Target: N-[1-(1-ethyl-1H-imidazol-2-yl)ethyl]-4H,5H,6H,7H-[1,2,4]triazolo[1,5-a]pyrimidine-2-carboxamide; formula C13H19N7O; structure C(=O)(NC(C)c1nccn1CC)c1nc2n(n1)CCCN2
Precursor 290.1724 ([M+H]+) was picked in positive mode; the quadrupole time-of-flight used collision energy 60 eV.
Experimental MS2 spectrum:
151.062 8
123.092 23
123.031 4
108.069 8
107.061 4
95.061 100
82.053 2
81.045 2
69.045 4
CCS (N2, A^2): 172.2
